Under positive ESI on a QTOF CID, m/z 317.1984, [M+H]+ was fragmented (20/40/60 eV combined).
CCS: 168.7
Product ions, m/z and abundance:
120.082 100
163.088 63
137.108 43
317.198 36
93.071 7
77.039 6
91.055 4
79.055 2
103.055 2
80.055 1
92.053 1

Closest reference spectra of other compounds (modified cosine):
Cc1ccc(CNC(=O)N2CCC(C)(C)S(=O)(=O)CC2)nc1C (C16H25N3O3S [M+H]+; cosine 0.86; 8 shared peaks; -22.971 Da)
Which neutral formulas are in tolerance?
C12H27F3N4S (+0.9 ppm), C10H24N10S (+1.6 ppm), C17H24N4O2 (+3.8 ppm), C12H24F4N4O (+7.9 ppm), C14H25F5N2 (-8.4 ppm); 19 CHNOPSFCl formulas within 10 ppm
Proposed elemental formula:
C17H24N4O2
What's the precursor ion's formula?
C17H25N4O2+
Unsaturation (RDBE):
8
Translate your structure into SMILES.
Cc1ccc(CNC(=O)NCC2CC(=O)N(C3CC3)C2)nc1C
